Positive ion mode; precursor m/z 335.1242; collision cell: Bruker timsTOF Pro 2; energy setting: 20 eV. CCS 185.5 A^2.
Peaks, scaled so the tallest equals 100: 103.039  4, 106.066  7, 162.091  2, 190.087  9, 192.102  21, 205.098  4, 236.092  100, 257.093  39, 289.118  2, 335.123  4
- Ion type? [M+H]+
- Which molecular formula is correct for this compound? C16H18N2O6
- Name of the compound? 2-({4-[(2,5-dioxopyrrolidin-1-yl)methyl]phenyl}carbamoyl)-2-methoxy-2-methylacetic acid
- Proposed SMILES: COC(C)(C(=O)O)C(=O)Nc1ccc(CN2C(=O)CCC2=O)cc1
